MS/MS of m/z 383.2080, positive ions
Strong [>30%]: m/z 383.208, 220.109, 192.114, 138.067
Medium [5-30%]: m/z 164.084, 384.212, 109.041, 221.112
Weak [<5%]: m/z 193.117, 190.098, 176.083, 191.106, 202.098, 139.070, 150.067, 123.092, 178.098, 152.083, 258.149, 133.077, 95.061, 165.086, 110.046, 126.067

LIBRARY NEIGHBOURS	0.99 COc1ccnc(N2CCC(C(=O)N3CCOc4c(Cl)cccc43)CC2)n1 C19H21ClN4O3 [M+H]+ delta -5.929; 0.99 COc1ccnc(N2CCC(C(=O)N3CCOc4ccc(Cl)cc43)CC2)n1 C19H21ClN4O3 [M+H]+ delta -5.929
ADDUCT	[M+H]+
FORMULA	C21H26N4O3
SMILES	COc1ccnc(N2CCC(C(=O)N3CC(C)(C)Oc4ccccc43)CC2)n1
INSTRUMENT	Bruker timsTOF Pro 2
COLLISION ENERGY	stepped 20/40/60 eV
CCS	193.5
